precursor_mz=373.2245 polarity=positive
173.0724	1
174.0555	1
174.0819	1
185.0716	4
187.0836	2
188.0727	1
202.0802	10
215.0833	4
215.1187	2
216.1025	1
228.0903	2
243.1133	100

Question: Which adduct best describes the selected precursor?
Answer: [M+H]+
Question: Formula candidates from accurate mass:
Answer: C13H28N10OS (+1.1 ppm), C20H28N4O3 (+2.9 ppm), C17H29F5N2O (-7.5 ppm); 48 CHNOPSFCl formulas within 10 ppm
Question: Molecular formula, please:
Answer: C20H28N4O3
Question: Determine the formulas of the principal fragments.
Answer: 243.1133 C14H15N2O2+, 215.0833 C12H11N2O2+, 185.0716 C11H9N2O+
Question: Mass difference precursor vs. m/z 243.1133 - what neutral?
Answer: C6H14N2O
Question: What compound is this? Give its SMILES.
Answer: CN1CCOC(CNCc2cn(C)nc2-c2ccc3c(c2)OCCCO3)C1
Question: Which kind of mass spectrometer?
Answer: Bruker timsTOF Pro 2
Question: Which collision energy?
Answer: 40 eV
Question: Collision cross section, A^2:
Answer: 186.1
